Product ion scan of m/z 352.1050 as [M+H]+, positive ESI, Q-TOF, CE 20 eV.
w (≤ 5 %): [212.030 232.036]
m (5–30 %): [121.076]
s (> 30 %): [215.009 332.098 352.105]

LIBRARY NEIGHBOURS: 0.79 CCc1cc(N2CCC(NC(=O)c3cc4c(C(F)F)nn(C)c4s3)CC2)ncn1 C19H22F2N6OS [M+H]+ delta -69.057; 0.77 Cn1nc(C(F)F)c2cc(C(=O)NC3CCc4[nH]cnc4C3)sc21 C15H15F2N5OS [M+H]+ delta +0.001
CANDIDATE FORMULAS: C14H20ClF2N3OS (-1.8 ppm), C15H15F2N5OS (+3.4 ppm), C10H23Cl2N3O6 (+3.8 ppm), C14H17ClF3N3O2 (+4.5 ppm), C16H17NO8 (+6.6 ppm); 92 CHNOPSFCl formulas within 10 ppm
FORMULA: C15H15F2N5OS
PRECURSOR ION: C15H16F2N5OS+
SMILES: C1c2cn[nH]c2CCC1NC(=O)c1cc2c(C(F)F)nn(C)c2s1
NAME: 3-(difluoromethyl)-1-methyl-N-(4,5,6,7-tetrahydro-1H-indazol-5-yl)-1H-thieno[2,3-c]pyrazole-5-carboxamide
